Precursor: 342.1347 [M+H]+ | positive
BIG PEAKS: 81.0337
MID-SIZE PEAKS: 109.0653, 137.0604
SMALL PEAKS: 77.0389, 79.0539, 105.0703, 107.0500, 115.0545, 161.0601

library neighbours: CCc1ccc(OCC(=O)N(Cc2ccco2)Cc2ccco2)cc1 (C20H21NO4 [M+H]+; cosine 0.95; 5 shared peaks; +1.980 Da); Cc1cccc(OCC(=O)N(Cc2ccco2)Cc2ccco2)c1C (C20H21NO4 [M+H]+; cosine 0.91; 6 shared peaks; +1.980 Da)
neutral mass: 341.1263
candidate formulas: C13H25Cl2N3O3 (+0.4 ppm), C14H22F3NO3S (+0.5 ppm), C15H15F4N5 (+3.1 ppm), C19H19NO5 (+3.2 ppm), C11H24ClN5O3S (-4.1 ppm); 54 CHNOPSFCl formulas within 10 ppm
formula: C19H19NO5
diagnostic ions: 77.0389 = phenyl
groups: amide; methoxy; benzene ring; furan
smiles: COc1ccc(OCC(=O)N(Cc2ccco2)Cc2ccco2)cc1
instrument: Bruker timsTOF Pro 2
collision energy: 40 eV
ccs: 182.2
